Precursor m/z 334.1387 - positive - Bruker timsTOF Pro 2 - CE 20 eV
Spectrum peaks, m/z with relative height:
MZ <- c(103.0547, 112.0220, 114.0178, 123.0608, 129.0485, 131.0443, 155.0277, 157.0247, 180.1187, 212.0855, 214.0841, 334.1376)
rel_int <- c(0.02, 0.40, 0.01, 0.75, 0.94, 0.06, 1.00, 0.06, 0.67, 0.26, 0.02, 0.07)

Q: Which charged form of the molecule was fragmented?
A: [M+H]+
Q: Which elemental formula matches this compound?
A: C17H20FN3OS
Q: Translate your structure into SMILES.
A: N(C(=O)NCc1ncc(C)s1)(C1CC1)C(C)c1ccccc1F
